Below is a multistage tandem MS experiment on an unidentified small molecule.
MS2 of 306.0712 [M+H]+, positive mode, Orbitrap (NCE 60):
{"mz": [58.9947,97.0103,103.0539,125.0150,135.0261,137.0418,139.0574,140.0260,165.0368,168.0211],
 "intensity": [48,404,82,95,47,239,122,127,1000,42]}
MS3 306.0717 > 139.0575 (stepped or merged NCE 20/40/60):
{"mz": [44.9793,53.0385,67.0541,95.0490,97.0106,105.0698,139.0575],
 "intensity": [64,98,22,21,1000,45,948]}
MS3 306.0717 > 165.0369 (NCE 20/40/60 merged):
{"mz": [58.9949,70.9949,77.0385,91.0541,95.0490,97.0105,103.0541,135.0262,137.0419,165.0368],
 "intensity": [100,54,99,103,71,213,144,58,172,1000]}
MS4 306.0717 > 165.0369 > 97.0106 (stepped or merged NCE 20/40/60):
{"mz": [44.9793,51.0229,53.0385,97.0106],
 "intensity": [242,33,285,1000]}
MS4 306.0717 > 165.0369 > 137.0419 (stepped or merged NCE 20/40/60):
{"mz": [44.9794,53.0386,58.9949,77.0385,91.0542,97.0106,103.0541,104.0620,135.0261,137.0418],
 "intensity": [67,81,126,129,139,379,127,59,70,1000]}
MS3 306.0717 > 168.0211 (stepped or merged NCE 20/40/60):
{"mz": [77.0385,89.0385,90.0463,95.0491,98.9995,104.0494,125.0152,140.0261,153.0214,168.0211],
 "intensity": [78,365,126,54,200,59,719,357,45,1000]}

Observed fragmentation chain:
C16H17ClNOS+ -(C8H6ClNO)-> C8H11S+
C16H17ClNOS+ -(C7H8ClN)-> C9H9OS+ -(C4H4O)-> C5H5S+
C16H17ClNOS+ -(C7H8ClN)-> C9H9OS+ -(CO)-> C8H9S+
C16H17ClNOS+ -(C8H10S)-> C8H7ClNO+
Determine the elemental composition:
C16H16ClNOS
Candidate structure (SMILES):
Cc1ccc(Cl)cc1NC(=O)c1csc2c1CCCC2
